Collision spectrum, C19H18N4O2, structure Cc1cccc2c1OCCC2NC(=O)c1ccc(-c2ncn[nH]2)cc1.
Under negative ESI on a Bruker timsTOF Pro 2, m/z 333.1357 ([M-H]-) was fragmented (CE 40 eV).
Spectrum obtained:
BIG PEAKS at m/z 262.0986, 305.1053.
MID-SIZE PEAKS at m/z 132.0457, 134.0610, 143.0486, 144.0562, 277.1040, 333.1368.
Collision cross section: 193.8
